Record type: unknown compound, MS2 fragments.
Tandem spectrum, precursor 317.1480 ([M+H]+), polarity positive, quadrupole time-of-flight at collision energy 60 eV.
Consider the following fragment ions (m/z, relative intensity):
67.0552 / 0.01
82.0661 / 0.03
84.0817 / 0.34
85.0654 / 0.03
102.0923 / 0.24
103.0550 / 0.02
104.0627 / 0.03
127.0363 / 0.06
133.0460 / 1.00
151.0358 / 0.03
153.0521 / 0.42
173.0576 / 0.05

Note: [M+H]+ assumed; M = 317.1480 - 1.0073 = 316.1407 Da.
Taking C15H19F3N2O2 from the 42 candidates at 10 ppm (+2.7 ppm error, RDBE 6).
Key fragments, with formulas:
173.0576 C9H8F3+, loss of C6H12N2O2
151.0358 C9H5F2+, loss of C6H15FN2O2
102.0923 C5H12NO+, loss of C10H8F3NO
84.0817 C5H10N+, loss of C10H10F3NO2
Which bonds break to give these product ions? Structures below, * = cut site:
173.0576 *C(C)c1ccc(C(F)(F)F)cc1
102.0923 *N1CCCC1CO
84.0817 *CC1CCCN1*
Output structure CC(NC(=O)N1CCCC1CO)c1ccc(C(F)(F)F)cc1, formula C15H19F3N2O2.
